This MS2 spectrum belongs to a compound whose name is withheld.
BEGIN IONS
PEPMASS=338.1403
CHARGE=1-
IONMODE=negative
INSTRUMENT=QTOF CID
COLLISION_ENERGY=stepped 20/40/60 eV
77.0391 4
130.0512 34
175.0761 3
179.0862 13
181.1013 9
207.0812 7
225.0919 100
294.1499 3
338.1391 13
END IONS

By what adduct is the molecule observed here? [M-H]-. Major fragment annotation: 181.1013 C14H13-; 179.0862 C14H11-; 130.0512 C5H8NO3-. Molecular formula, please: C20H21NO4. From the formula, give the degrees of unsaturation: 11. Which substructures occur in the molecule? carboxylic acid; amide; benzene ring; morpholine. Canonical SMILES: O=C(O)C1COCCN1C(=O)CC(c1ccccc1)c1ccccc1.
